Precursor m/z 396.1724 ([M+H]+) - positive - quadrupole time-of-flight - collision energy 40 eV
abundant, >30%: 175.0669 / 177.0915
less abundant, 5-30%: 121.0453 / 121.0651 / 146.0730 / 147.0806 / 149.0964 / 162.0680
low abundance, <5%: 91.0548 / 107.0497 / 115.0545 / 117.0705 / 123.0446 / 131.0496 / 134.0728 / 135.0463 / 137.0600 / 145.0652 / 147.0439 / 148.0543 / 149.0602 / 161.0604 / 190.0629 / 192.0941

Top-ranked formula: C22H22FN3O3
Resolved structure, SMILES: COc1ccc(OC)c(C2CC2C(=O)NCc2nc(-c3ccc(F)cc3)c[nH]2)c1
Library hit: 2-(2,5-dimethoxyphenyl)-N-{[4-(4-fluorophenyl)-1H-imidazol-2-yl]methyl}cyclopropane-1-carboxamide
